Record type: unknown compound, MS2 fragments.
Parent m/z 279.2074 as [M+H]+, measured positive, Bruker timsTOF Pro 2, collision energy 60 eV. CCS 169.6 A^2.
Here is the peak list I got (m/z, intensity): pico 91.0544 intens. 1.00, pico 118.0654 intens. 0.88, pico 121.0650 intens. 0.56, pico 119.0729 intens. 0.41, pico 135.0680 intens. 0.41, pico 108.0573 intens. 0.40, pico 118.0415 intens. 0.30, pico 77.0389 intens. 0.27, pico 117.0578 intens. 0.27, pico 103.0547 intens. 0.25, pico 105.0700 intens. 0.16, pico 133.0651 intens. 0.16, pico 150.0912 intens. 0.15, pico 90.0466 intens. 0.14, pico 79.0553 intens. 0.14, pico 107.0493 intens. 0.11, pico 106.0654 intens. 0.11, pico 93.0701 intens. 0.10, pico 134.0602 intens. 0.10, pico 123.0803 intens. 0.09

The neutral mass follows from [M+H]+ as 279.2074 - 1.0073 = 278.2001 Da.
Candidate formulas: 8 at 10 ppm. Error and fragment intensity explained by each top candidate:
C9H26N8S 0.0 ppm, 0%
C13H27FN2O3 -1.6 ppm, 2%
C16H26N2O2 +2.5 ppm, 98%
C11H27ClN6 +5.6 ppm, 34%
C9H23FN8O +8.0 ppm, 34%
Formula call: C16H26N2O2 | +2.5 ppm | RDBE 5
Fragments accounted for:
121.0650 C8H9O+, loss of C8H18N2O
119.0729 C8H9N+, loss of C8H18NO2
118.0654 C8H8N+, loss of C8H19NO2
118.0415 C8H6O+, loss of C8H21N2O
108.0573 C7H8O+, loss of C9H19N2O
91.0544 C7H7+, loss of C9H20N2O2; benzyl/tropylium
77.0389 C6H5+, loss of C10H22N2O2; phenyl
Observed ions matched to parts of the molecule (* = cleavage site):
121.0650 *C(*)c1ccccc1OC
118.0415 *C(*)c1ccccc1OC
108.0573 *c1ccccc1OC
77.0389 *c1ccccc1*
Pretty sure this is CCCCC(=O)NCC(c1ccccc1OC)N(C)C - formula checks out as C16H26N2O2.
Class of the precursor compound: Benzenoids / Phenol ethers
